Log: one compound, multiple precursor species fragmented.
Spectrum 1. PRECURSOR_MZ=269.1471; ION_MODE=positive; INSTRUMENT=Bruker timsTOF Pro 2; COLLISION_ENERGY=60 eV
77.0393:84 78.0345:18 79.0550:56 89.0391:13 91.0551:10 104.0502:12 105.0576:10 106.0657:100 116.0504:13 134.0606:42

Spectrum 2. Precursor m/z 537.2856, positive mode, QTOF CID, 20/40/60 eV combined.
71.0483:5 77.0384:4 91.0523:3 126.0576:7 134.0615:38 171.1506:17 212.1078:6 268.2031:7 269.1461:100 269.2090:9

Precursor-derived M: 268.1398 from 269.1471 as [M+H]+; 268.1392 from 537.2856 as [2M+H]+.
Q: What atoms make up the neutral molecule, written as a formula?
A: C14H18F2N2O
Q: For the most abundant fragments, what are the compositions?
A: from the [M+H]+ precursor, 134.0606 C8H8NO+, 106.0657 C7H8N+, 105.0576 C7H7N+, 89.0391 C7H5+
Q: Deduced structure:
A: CC(NCc1cccc(C(N)=O)c1)C1CC(F)(F)C1
